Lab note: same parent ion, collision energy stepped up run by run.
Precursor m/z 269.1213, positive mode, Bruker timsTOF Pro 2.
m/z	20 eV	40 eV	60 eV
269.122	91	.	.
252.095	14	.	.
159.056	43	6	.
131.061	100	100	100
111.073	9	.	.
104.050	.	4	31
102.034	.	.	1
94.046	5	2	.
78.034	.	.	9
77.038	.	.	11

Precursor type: [M+H]+
Which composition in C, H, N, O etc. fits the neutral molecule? C12H14F2N4O
Translate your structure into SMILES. NCC(F)(F)CNC(=O)Cc1c[nH]c2ncccc12
